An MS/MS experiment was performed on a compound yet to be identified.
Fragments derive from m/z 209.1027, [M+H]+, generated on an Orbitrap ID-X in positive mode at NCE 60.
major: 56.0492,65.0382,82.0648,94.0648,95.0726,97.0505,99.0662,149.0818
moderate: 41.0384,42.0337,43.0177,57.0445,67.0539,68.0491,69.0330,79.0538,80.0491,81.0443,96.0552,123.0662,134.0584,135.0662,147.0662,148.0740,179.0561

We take [M+H]+, so the intact neutral weighs 209.1027 - 1.0073 = 208.0954 Da.
How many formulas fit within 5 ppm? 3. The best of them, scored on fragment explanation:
C9H20OS2 -0.6 ppm, 4%
C9H12N4O2 -2.9 ppm, 100%
C8H16O6 +3.5 ppm, 4%
A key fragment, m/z 82.0648, matches C5H8N+ derived from C9H12N4O2 and has no counterpart in C8H16O6.
Going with C9H12N4O2 here - most fragments fit it, -2.9 ppm off, RDBE 6.
Assigned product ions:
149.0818 C7H9N4+, loss of C2H4O2
99.0662 C3H7N4+, loss of C6H6O2
97.0505 C3H5N4+, loss of C6H8O2
94.0648 C6H8N+, loss of C3H5N3O2
82.0648 C5H8N+, loss of C4H5N3O2
65.0382 C5H5+, loss of C4H8N4O2
56.0492 C3H6N+, loss of C6H7N3O2
Correct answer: CC1=C(C(=O)O)C(C)n2ncnc2N1C with formula C9H12N4O2
